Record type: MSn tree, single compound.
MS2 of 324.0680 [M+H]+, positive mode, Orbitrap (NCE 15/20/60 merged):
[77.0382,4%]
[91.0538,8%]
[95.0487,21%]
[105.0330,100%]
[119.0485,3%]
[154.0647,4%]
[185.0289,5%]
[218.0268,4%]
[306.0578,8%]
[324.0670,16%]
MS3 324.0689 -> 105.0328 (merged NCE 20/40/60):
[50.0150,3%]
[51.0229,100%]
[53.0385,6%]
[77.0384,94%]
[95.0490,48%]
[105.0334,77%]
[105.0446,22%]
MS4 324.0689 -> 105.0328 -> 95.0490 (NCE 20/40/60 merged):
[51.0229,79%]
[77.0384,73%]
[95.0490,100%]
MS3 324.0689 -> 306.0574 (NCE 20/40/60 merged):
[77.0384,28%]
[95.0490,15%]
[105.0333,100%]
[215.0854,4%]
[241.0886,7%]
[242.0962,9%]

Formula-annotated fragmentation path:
C18H14NO3S+ -(C11H9NO2S)-> C7H5O+
C18H14NO3S+ -(H2O)-> C18H12NO2S+
1. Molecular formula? C18H13NO3S
2. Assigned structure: O=C(CN1c2cccc3cccc(c23)S1(=O)=O)c1ccccc1
